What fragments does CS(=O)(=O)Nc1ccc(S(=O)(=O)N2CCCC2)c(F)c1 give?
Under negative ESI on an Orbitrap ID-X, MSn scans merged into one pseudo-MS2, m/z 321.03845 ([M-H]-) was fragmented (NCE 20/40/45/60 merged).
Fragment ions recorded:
**large** 120.00917; 109.03341; 65.99847; 88.01930 [C6H2N-]; 243.06071 [C10H12FN2O2S-]; 89.02714 [C6H3N-]; 321.03856 [C11H14FN2O4S2-]
**medium** 172.99515; 50.00350; 187.01066; 242.05293 [C10H11FN2O2S-]; 92.01424
